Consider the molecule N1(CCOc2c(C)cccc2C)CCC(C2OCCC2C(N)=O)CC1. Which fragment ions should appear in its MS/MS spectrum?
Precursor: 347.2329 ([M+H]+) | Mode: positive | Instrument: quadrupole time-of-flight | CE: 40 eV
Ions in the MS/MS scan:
225.1610:100[C12H21N2O2+] 154.1234:98[C9H16NO+] 84.0820:86[C5H10N+] 347.2342:47[C20H31N2O3+] 170.1092:30 153.0792:19[C8H11NO2+] 112.0765:17[C6H10NO+] 149.0967:17[C10H13O+] 178.1238:16[C11H16NO+] 208.1340:16[C12H18NO2+] 141.0794:14[C7H11NO2+] 180.1389:11[C11H18NO+]
Ion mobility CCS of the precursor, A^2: 185.9
